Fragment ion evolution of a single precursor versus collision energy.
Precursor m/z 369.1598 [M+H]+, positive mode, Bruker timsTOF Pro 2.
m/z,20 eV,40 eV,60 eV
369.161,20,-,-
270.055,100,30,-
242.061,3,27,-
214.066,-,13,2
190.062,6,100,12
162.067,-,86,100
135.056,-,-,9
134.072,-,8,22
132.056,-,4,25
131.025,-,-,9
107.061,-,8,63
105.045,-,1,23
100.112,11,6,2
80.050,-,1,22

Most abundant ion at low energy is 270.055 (C10H12N3O4S+); at high energy it is 162.067 (C8H8N3O+).
Neutral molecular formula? C16H24N4O4S. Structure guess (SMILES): C=C(C)CN(CC)C(=O)Cn1cnc2c(c1=O)CCN(S(C)(=O)=O)C2.
